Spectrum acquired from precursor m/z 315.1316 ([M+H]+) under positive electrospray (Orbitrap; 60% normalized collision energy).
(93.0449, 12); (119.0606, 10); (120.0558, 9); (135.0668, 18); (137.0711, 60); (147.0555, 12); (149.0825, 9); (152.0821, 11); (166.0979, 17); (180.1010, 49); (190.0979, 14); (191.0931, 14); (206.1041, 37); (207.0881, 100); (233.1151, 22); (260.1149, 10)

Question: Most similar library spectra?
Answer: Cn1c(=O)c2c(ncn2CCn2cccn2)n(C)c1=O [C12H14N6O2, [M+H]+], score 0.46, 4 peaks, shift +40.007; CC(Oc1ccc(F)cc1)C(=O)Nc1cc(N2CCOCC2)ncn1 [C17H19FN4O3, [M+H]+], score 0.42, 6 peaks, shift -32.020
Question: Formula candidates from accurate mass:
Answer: C13H14N8O2 (+1.1 ppm), C8H17F3N8S (-1.8 ppm), C10H15FN8O3 (-2.5 ppm), C11H19N6O3P (-4.1 ppm); 26 CHNOPSFCl formulas within 5 ppm
Question: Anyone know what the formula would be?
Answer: C13H14N8O2
Question: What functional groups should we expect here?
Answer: morpholine, pyrazole, pyrimidine
Question: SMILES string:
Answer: O=c1c(-n2ccnn2)c[nH]n1-c1cc(N2CCOCC2)ncn1
Question: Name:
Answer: Molidustat
